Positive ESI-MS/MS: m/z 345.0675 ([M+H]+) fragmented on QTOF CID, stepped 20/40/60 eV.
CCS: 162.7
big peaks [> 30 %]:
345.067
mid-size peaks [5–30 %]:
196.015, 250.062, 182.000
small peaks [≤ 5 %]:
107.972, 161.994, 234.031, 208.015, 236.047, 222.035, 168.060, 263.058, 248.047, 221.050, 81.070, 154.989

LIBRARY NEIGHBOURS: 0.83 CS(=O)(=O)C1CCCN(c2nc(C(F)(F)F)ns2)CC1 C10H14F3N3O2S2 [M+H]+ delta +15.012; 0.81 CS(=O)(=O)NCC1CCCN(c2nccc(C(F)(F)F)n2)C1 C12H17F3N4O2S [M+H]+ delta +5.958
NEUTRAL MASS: 344.0589
FORMULA: C10H15F3N4O2S2
SMILES: C(F)(F)(F)c1nsc(N2CCCC(CNS(C)(=O)=O)C2)n1
